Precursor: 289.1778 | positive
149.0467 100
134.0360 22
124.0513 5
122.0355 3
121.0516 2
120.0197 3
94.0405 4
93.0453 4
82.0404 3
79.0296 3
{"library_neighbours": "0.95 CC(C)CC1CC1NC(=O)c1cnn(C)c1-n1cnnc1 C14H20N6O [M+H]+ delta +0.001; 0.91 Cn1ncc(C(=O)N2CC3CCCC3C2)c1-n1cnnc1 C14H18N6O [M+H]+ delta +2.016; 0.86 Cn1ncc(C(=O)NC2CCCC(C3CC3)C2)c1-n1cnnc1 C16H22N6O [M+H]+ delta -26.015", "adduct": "[M+H]+", "neutral_mass": "288.1699", "formula": "C14H20N6O", "fragments": "134.0360 C6H4N3O+; 124.0513 C5H6N3O+; 93.0453 C5H5N2+", "name": "1-methyl-N-{[1-(propan-2-yl)cyclopropyl]methyl}-5-(4H-1,2,4-triazol-4-yl)-1H-pyrazole-4-carboxamide", "smiles": "CC(C)C1(CNC(=O)c2cnn(C)c2-n2cnnc2)CC1", "instrument": "Bruker timsTOF Pro 2", "collision_energy": "60 eV", "ccs": "176.2"}
